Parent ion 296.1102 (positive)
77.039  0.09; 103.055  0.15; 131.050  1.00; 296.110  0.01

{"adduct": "[M+H]+", "candidate_formulas": "C12H16F3NO4 (-0.7 ppm), C7H17ClF3N5O2 (+2.2 ppm), C15H15F2NO3 (+3.1 ppm); 32 CHNOPSFCl formulas within 10 ppm", "formula": "C15H15F2NO3", "fragments": "131.050 C9H7O+, 103.055 C8H7+, 77.039 C3H6FO+", "smiles": "O=C(O)C1CCN(Cc2coc3ccccc23)CC1(F)F", "instrument": "Bruker timsTOF Pro 2", "collision_energy": "20/40/60 eV combined", "ccs": "162.6"}
